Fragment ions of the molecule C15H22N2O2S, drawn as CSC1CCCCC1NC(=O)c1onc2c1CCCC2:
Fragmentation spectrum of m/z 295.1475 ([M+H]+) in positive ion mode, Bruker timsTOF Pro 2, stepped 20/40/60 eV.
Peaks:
peak_mz & Height & Annotation \\
129.0738 & 100.0 & C7H13S+ \\
81.0699 & 93.7 & C6H9+ \\
79.0543 & 24.6 & C6H7+ \\
247.1442 & 6.5 & C14H19N2O2+ \\
77.0386 & 4.5 & C6H5+ \\
150.0554 & 4.4 & C8H8NO2+ \\
167.0815 & 2.9 & C8H11N2O2+ \\
Collision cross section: 170.2
